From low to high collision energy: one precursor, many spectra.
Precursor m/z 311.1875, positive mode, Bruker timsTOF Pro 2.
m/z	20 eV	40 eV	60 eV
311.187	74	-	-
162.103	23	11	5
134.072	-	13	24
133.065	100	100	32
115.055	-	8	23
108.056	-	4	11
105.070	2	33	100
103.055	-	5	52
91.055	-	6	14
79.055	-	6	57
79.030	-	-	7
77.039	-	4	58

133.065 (C9H9O+) rules the low-energy spectrum, and 105.070 (C8H9+) rules the high-energy one.
Question: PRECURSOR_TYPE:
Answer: [M+H]+
Question: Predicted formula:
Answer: C18H22N4O
Question: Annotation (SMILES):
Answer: CCc1ccccc1C(=O)NC1CCCN(c2ncccn2)C1
